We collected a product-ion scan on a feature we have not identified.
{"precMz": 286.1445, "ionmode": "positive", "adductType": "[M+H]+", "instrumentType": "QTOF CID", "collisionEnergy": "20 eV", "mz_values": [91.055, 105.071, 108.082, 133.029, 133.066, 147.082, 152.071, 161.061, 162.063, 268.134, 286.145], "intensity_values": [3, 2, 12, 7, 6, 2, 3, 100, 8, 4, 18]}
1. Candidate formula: C17H19NO3
2. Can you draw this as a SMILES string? C1CC(O)(C#C)CCN1C(=O)c1ccccc1OCC=C
